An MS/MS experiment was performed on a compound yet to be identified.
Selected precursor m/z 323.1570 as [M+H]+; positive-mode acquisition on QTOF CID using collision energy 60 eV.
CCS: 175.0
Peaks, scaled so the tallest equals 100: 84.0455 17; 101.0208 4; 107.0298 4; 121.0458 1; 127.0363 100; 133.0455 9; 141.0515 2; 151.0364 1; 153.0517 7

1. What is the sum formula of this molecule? C17H20F2N2O2
2. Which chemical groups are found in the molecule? amide, lactam, benzene ring, aryl fluoride
3. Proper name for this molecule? N-{[1-(2,6-difluorophenyl)cyclopentyl]methyl}-5-oxopyrrolidine-2-carboxamide
4. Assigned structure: O=C1CCC(C(=O)NCC2(c3c(F)cccc3F)CCCC2)N1
